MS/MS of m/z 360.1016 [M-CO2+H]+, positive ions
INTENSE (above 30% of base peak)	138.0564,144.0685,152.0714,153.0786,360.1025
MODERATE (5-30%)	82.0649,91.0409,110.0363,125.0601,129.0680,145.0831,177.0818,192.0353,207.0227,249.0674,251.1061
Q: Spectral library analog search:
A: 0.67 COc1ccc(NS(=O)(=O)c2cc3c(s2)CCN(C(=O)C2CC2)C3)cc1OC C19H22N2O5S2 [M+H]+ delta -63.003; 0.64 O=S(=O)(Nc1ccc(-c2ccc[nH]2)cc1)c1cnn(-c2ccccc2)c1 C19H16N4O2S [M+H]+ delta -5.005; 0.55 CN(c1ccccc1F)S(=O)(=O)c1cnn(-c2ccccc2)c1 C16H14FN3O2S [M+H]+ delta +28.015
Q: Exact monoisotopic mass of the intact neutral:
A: 403.0838
Q: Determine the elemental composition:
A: C18H17N3O6S
Q: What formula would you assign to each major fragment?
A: 153.0786 C8H11NO2+; 152.0714 C8H10NO2+; 144.0685 C9H8N2+; 138.0564 C7H8NO2+; 125.0601 C7H9O2+
Q: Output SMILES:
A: COc1cc(C(=O)O)cc(NS(=O)(=O)c2cnn(-c3ccccc3)c2)c1OC
Q: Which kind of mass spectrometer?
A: Bruker timsTOF Pro 2
Q: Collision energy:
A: stepped 20/40/60 eV
Q: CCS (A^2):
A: 184.3
